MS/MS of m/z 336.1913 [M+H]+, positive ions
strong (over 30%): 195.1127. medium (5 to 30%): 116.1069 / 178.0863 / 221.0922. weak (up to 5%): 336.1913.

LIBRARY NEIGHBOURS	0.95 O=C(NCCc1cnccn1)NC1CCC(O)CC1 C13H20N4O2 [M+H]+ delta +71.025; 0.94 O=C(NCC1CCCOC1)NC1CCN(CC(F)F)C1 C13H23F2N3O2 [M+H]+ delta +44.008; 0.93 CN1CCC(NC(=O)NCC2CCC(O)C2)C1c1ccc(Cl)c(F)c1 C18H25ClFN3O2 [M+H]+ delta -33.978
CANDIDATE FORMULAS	C12H26ClN7O2 (+1.1 ppm), C17H25N3O4 (-1.4 ppm), C10H25N9O2S (-3.5 ppm), C8H24F3N9S (+3.8 ppm); 14 CHNOPSFCl formulas within 5 ppm
FORMULA	C17H25N3O4
FRAGMENTS	221.0922 C11H13N2O3+, 195.1127 C10H15N2O2+, 178.0863 C10H12NO2+, 116.1069 C6H14NO+
SMILES	O=C(NC1CCC(O)CC1)NC1CCN(C(=O)c2ccco2)CC1
NAME	1-[1-(furan-2-carbonyl)piperidin-4-yl]-3-[(1r,4r)-4-hydroxycyclohexyl]urea
INSTRUMENT	Orbitrap ID-X
COLLISION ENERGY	NCE 15
